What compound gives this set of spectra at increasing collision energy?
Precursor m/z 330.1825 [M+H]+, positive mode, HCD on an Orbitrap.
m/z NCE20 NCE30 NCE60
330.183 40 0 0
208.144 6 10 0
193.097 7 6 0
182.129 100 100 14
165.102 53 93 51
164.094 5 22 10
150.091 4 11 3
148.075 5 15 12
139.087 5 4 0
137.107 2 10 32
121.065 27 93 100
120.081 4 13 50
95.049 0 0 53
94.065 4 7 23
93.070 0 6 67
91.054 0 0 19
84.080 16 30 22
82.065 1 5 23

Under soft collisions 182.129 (C9H16N3O+) leads; under hard collisions 121.065 (C8H9O+) leads.
1. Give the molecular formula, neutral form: C18H23N3O3
2. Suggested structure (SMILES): Cc1c(C2CCN(C(=O)C(C)Oc3ccccc3)CC2)noc1N
3. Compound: 1-[4-(5-AMINO-4-METHYL-1,2-OXAZOL-3-YL)PIPERIDIN-1-YL]-2-PHENOXYPROPAN-1-ONE
